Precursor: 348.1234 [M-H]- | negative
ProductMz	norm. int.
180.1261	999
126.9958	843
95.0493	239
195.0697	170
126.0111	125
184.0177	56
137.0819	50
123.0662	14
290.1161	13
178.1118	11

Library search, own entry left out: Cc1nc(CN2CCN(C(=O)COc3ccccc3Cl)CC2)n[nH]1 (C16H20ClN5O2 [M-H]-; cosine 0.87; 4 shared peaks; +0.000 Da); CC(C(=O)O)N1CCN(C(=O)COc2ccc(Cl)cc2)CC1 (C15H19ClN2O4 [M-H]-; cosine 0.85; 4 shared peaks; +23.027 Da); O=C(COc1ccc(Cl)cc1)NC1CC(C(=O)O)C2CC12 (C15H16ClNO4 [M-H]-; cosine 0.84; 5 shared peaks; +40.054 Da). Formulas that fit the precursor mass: C16H20ClN5O2 (+0.4 ppm), C21H19NO4 (-2.1 ppm), C19H16FN5O (-9.2 ppm); 69 CHNOPSFCl formulas within 10 ppm. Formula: C16H20ClN5O2. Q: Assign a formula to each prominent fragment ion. 195.0697 C10H12ClN2-; 184.0177 C8H7ClNO2-; 180.1261 C8H14N5-; 126.9958 C6H4ClO-; 95.0493 C6H7O-. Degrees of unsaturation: 9. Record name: 2-(4-chlorophenoxy)-1-{4-[(5-methyl-1H-1,2,4-triazol-3-yl)methyl]piperazin-1-yl}ethan-1-one. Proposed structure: Cc1nc(CN2CCN(C(=O)COc3ccc(Cl)cc3)CC2)n[nH]1. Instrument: Bruker timsTOF Pro 2. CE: 40 eV. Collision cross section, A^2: 182.6.
